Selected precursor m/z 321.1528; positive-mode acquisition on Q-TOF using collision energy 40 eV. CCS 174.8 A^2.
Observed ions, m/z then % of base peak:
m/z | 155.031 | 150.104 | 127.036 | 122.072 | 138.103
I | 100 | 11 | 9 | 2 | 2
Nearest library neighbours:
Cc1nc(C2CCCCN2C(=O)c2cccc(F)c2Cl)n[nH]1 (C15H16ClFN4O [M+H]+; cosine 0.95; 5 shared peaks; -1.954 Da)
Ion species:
[M+H]+
Composition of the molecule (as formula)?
C16H18F2N4O
Which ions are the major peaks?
155.031 C8H5F2O+, 127.036 C7H5F2+
Structural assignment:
Cc1nc(C2CCCCN2C(=O)c2cc(F)c(C)cc2F)n[nH]1
